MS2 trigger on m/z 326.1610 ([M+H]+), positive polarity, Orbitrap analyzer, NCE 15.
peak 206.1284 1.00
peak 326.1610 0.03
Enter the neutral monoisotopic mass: 325.1539. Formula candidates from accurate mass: C17H19N5O2 (-0.5 ppm), C9H21ClFN9O (-1.3 ppm), C12H22F3N5S (-3.3 ppm); 15 CHNOPSFCl formulas within 5 ppm. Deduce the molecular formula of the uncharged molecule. C17H19N5O2. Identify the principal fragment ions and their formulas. 206.1284 C11H16N3O+. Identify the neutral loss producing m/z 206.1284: C6H4N2O. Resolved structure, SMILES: C1CC(COc2cc(C#N)ccn2)CCN1c1ncc(OC)cn1.
